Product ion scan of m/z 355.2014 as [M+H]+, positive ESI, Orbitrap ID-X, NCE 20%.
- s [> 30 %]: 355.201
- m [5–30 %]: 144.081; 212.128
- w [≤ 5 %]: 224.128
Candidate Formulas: C11H24F2N8O3 (+0.5 ppm), C21H26N2O3 (-0.6 ppm), C18H30ClF3O (+1.1 ppm), C16H35ClN2S2 (+3.1 ppm); 19 CHNOPSFCl formulas within 5 ppm
Formula: C21H26N2O3
Rdbe: 10
Np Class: Alkaloids / Tryptophan alkaloids
Smiles: COC(=O)C1C(O)CCC2CN3CCc4c([nH]c5ccccc45)C3CC21
Reported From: Catharanthus roseus, Rauvolfia serpentina, Uncaria callophylla, among others
